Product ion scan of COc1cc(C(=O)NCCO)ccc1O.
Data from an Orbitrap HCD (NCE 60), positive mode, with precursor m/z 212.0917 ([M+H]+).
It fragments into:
large (> 30 %): [151.038 [C8H7O3+] / 108.020 [C6H4O2+] / 65.038 [C5H5+] / 67.054 [C5H7+] / 95.049 [C6H7O+]]
medium (5–30 %): [141.054 / 55.018 [C3H3O+]]
